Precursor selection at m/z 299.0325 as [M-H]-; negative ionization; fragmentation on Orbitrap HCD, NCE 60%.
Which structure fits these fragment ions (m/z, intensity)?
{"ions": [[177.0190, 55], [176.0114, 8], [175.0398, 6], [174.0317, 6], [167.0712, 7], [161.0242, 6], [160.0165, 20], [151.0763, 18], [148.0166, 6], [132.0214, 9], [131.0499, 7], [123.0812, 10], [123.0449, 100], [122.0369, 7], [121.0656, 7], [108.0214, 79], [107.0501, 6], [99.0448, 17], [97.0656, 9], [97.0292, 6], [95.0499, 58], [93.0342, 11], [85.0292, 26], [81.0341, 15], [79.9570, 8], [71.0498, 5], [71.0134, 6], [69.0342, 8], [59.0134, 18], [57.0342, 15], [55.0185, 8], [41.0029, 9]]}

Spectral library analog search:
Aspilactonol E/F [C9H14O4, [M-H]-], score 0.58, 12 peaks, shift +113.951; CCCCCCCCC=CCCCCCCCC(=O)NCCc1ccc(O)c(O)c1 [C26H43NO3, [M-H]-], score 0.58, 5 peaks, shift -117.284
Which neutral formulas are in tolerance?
C11H15ClF2O3S (-0.2 ppm), C13H13ClO6 (-1.0 ppm), C14H14ClFO2S (+3.6 ppm); 37 CHNOPSFCl formulas within 5 ppm
Composition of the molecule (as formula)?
C13H13ClO6
